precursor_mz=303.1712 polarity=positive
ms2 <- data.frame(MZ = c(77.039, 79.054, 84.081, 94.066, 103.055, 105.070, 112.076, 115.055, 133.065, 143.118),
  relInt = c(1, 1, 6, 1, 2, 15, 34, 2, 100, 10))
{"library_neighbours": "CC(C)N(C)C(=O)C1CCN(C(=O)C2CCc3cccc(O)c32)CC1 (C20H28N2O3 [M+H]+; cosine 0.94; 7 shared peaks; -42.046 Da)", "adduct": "[M+H]+", "neutral_mass": "302.1630", "formula": "C17H22N2O3", "fragments": "143.118 C7H15N2O+, 133.065 C9H9O+, 112.076 C6H10NO+, 105.070 C8H9+, 84.081 C5H10N+", "groups": "amide, phenol, benzene ring, piperidine", "smiles": "CNC(=O)C1CCN(C(=O)C2CCc3cccc(O)c32)CC1", "instrument": "Bruker timsTOF Pro 2", "collision_energy": "40 eV", "ccs": "170.8"}
